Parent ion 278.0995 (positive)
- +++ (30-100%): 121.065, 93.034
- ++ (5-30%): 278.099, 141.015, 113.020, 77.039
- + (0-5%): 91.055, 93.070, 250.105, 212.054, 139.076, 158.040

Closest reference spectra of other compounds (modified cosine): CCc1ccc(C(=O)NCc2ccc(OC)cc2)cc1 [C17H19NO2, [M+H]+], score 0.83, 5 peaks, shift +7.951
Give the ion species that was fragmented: [M+H-CH3OH]+
What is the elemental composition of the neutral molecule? C16H17F2NO3
Q: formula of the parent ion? C15H14F2NO2+
Give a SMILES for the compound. COC(=O)C1C2CCC(C2)C1NC(=O)c1c(F)cccc1F
Instrument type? Bruker timsTOF Pro 2
CE: stepped 20/40/60 eV
